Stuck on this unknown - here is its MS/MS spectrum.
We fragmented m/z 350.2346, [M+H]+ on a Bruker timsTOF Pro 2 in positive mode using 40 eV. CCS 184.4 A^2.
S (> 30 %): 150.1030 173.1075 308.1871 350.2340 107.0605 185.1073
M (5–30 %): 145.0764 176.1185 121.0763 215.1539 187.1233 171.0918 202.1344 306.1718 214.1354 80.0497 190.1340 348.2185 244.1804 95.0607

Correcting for [M+H]+, the parent compound comes out at 350.2346 - 1.0073 = 349.2273 Da.
Only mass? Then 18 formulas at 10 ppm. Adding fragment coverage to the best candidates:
C18H28FN5O -1.3 ppm, 86%
C21H27N5 +1.9 ppm, 98%
C20H32ClN3 -3.3 ppm, 75%
C13H31N7O2S +3.8 ppm, 18%
C18H31N5S -7.7 ppm, 83%
Fragments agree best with C21H27N5, which has 11 rings plus double bonds and a +1.9 ppm error.
Product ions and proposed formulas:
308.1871 C18H22N5+, loss of propene (C3H6)
215.1539 C14H19N2+, loss of C7H9N3
185.1073 C12H13N2+, loss of C9H15N3
176.1185 C10H14N3+, loss of C11H14N2
173.1075 C11H13N2+, loss of C10H15N3
150.1030 C8H12N3+, loss of C13H16N2
145.0764 C9H9N2+, loss of C12H19N3
121.0763 C7H9N2+, loss of C14H19N3
107.0605 C6H7N2+, loss of C15H21N3
Fragmentation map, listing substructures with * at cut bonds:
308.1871 *n1c(C2CCCN(Cc3ccnc(N)c3)C2)nc2ccccc21
176.1185 *CCCN(C*)Cc1ccnc(N)c1
107.0605 *Cc1ccnc(N)c1
Compound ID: 4-({3-[1-(propan-2-yl)-1H-1,3-benzodiazol-2-yl]piperidin-1-yl}methyl)pyridin-2-amine; molecular formula C21H27N5; SMILES c1c(CN2CCCC(c3nc4ccccc4n3C(C)C)C2)ccnc1N
